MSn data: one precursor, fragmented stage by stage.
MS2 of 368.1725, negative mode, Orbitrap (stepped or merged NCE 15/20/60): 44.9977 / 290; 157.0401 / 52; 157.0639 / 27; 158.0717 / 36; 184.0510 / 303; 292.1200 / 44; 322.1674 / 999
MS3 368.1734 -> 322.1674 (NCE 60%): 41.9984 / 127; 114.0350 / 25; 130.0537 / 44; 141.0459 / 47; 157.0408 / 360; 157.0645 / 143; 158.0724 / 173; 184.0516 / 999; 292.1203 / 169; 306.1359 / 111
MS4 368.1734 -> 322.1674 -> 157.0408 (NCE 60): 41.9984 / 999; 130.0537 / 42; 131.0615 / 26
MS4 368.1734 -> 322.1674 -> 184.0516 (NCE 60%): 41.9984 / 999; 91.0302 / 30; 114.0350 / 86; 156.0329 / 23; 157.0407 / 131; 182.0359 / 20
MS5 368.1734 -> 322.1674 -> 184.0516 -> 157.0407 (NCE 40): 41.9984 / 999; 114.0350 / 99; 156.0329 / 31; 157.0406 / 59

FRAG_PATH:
C19H22N5O3- -(CH2O2)-> C18H20N5O- -(C8H14N2)-> C10H6N3O- -(CHN)-> C9H5N2O-
1. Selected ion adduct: [M+HCOO]-
2. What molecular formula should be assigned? C18H21N5O
3. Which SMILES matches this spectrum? Cn1cc(C(=O)Nc2cccc(-c3cn[nH]c3)c2)c(C(C)(C)C)n1
